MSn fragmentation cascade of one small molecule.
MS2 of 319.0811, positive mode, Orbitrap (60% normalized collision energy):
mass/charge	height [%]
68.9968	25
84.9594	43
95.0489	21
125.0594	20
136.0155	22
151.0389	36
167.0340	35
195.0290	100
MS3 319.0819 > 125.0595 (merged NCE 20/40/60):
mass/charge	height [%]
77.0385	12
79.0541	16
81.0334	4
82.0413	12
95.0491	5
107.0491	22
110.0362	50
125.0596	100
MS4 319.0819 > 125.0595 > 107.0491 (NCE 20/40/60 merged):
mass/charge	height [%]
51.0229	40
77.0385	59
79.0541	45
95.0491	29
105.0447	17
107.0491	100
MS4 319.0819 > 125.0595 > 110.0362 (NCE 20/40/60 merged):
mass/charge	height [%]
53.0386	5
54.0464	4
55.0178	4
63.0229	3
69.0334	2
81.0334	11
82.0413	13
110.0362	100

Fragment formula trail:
C16H15O7+ -(C9H6O5)-> C7H9O2+ -(H2O)-> C7H7O+
C16H15O7+ -(C9H6O5)-> C7H9O2+ -(CH3)-> C6H6O2+
Which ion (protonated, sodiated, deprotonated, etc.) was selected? [M+H]+. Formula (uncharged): C16H14O7. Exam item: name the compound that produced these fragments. methyl 2-(2,6-dihydroxy-4-methylbenzoyl)-3,5-dihydroxybenzoate. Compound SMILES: COC(=O)c1cc(O)cc(O)c1C(=O)c1c(O)cc(C)cc1O.
